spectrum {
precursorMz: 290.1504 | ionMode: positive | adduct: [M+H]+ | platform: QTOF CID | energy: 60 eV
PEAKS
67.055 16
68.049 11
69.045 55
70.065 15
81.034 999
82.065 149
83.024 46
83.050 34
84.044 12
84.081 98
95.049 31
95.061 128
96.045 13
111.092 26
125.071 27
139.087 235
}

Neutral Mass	289.1426
Precursor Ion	C15H20N3O3+
Fragments	139.087 C7H11N2O+; 95.061 C5H7N2+; 84.081 C5H10N+; 83.050 C5H7O+; 83.024 C3H3N2O+; 82.065 C5H8N+; 81.034 C5H5O+; 69.045 C3H5N2+
Diagnostic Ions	84.081 = tetrahydropyridinium (piperidine type)
Formula	C15H19N3O3
Rdbe	8
Groups	amide, piperidine, furan
Smiles	C(=O)(CCc1ccco1)N1CCCC(c2nc(C)no2)C1
